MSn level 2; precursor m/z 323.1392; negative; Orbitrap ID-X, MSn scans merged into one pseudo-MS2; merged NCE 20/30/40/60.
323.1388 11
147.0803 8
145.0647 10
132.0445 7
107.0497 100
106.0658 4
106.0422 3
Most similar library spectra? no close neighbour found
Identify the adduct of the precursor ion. [M-H]-
Monoisotopic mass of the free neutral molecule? 324.1474
Predicted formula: C19H20N2O3
How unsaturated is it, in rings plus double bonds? 11
Structural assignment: Cc1ccc(OCC(=O)NN=C2CCOc3c(C)cccc32)cc1
